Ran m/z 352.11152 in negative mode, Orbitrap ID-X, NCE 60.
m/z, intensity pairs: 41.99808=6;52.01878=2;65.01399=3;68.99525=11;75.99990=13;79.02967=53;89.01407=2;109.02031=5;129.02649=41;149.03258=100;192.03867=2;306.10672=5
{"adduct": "[M+HCOO]-", "neutral_mass": "307.1144", "precursor_ion": "C13H17F3N3O5-", "diagnostic_ions": "41.99808 = cyanate", "formula": "C12H16F3N3O3", "smiles": "Cc1c(C(=O)NC2(CCO)CCOC2)n[nH]c1C(F)(F)F"}
